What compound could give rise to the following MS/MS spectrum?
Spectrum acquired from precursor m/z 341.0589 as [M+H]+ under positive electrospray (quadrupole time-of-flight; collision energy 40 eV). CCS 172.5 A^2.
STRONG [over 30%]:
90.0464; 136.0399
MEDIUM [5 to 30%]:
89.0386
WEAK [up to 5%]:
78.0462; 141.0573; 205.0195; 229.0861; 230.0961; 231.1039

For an [M+H]+ ion, the uncharged species has mass 341.0589 - 1.0073 = 340.0516 Da.
Taking C17H12N2O4S from the 123 candidates at 10 ppm (-0.5 ppm error, RDBE 13).
Major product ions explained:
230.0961 C17H12N+, loss of HNO4S
136.0399 C7H6NO2+, loss of C10H7NO2S
90.0464 C7H6+, loss of C10H7N2O4S
89.0386 C7H5+, loss of C10H8N2O4S
78.0462 C6H6+, loss of C11H7N2O4S
Fragment-to-structure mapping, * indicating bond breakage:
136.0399 *Cc1cccc([N+](=O)[O-])c1
90.0464 *Cc1cccc(*)c1
89.0386 *Cc1cccc(*)c1
78.0462 *c1cccc(*)c1
We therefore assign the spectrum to O=[N+]([O-])c1cccc(CN2c3cccc4cccc(c34)S2(=O)=O)c1, a compound of formula C17H12N2O4S.
